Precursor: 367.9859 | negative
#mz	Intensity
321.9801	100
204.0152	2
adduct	[M+HCOO]-
formula	C11H14ClNO2S3
precursor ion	C12H15ClNO4S3-
fragments	321.9801 C11H13ClNO2S3-
neutral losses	CH2O2 (formic acid from the adduct) to 321.9801
groups	amide, alcohol, thioether, thiophene, aryl chloride
smiles	O=C(NCC1(O)CSCCSC1)c1ccc(Cl)s1
instrument	Orbitrap ID-X
collision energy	15% (normalized)
